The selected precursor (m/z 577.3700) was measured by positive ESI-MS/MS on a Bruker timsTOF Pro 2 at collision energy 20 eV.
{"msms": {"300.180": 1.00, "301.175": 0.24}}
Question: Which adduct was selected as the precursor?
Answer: [2M+Na]+
Question: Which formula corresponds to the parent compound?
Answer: C14H23N5O
Question: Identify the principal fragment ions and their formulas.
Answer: 300.180 C14H23N5NaO+
